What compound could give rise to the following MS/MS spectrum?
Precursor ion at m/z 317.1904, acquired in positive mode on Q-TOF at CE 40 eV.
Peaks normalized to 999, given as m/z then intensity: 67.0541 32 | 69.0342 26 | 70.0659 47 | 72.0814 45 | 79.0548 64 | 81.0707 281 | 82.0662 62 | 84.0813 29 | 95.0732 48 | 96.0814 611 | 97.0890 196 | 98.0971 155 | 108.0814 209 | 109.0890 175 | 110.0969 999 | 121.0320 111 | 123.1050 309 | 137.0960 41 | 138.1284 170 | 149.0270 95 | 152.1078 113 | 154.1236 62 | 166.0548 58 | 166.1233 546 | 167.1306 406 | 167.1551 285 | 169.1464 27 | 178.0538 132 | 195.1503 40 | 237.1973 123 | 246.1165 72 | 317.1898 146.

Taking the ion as [M+H]+, the neutral mass is 317.1904 - 1.0073 = 316.1831 Da.
22 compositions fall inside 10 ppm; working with C15H28N2O3S (+3.4 ppm; RDBE 3).
Assign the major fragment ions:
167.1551 C10H19N2+, loss of C5H10O3S
167.1306 C10H17NO+, loss of C5H12NO2S
166.1233 C10H16NO+, loss of C5H13NO2S
123.1050 C8H13N+, loss of C7H16NO3S
110.0969 C7H12N+, loss of C8H17NO3S
108.0814 C7H10N+, loss of C8H19NO3S
97.0890 C6H11N+, loss of C9H18NO3S
96.0814 C6H10N+, loss of C9H19NO3S
81.0707 C6H9+, loss of C9H20N2O3S
Everything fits CC(C)(C(=O)N1CCCC(N2CCCC2)CC1)S(C)(=O)=O, a C15H28N2O3S molecule.
